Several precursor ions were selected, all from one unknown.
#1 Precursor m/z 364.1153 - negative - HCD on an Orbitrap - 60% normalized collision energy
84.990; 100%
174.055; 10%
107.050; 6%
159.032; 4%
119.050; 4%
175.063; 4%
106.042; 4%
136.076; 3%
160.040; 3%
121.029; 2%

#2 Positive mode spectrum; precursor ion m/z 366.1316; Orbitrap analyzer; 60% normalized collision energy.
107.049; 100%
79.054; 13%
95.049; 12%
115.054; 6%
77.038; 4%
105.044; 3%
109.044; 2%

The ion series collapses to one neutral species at 365.1226 from 364.1153 as [M-H]-, 365.1243 from 366.1316 as [M+H]+.
Formula: C19H18F3NO3
Fragments: from the [M+H]+ precursor, 115.054 C9H7+; 107.049 C7H7O+; 95.049 C6H7O+; 79.054 C6H7+; 77.038 C6H5+
Smiles: CN(Cc1cccc(O)c1)C(=O)C1CC1c1ccccc1OC(F)(F)F
